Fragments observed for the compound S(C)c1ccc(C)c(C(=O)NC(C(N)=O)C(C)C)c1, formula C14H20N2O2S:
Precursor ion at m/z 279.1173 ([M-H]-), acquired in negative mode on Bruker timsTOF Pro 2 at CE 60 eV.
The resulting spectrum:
strong (>30%): 122.020 [C7H6S-]
medium (5-30%): 186.039 176.018 202.069 [C12H12NS-] 186.034 206.064 [C11H12NOS-]
weak (<5%): 98.012 [C3H2N2O2-] 178.033 [C9H8NOS-] 177.025 178.029 134.004
